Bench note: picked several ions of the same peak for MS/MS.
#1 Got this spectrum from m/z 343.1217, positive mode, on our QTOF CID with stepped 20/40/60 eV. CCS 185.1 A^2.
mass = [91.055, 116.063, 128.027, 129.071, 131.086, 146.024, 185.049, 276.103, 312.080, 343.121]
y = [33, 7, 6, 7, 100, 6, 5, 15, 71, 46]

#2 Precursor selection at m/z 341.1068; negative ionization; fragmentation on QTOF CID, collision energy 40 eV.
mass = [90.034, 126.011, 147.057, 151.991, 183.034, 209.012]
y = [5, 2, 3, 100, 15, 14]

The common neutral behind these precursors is 342.1144 from 343.1217 as [M+H]+; 342.1141 from 341.1068 as [M-H]-.
From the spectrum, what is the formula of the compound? C19H19ClN2O2
MS2 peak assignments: from the [M+H]+ precursor, 312.080 C18H15ClNO2+, 276.103 C18H14NO2+, 131.086 C10H11+, 129.071 C10H9+, 91.055 C7H7+
Connectivity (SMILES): O=C(Nc1cc(C(=O)NC)ccc1Cl)C1CCCc2ccccc21
